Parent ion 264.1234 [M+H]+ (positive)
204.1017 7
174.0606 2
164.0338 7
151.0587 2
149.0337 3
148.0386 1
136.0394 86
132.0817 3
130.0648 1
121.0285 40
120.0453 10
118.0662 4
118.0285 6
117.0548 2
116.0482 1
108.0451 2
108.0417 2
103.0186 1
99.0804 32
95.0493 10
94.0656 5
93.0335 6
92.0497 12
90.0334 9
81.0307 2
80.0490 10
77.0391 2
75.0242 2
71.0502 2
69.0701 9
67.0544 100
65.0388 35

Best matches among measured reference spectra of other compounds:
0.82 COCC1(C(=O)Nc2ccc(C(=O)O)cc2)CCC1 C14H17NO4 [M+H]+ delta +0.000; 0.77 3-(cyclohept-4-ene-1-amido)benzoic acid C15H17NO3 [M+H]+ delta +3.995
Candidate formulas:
C14H17NO4 (+1.4 ppm), C11H18FNO5 (-3.0 ppm), C15H13N5 (-3.7 ppm), C15H18FNS (+6.6 ppm), C5H16F3N7S (+8.1 ppm); 14 CHNOPSFCl formulas within 10 ppm
Neutral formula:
C14H17NO4
What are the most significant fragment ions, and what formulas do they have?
136.0394 C7H6NO2+; 121.0285 C7H5O2+; 120.0453 C7H6NO+; 99.0804 C6H11O+; 95.0493 C6H7O+; 92.0497 C6H6N+; 67.0544 C5H7+; 65.0388 C5H5+
IHD?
7
Report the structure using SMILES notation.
COCC1(C(=O)Nc2cccc(C(=O)O)c2)CCC1
Compound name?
3-[1-(methoxymethyl)cyclobutaneamido]benzoic acid
Instrument:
Bruker timsTOF Pro 2
Which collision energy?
40 eV
Collision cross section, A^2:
163.5
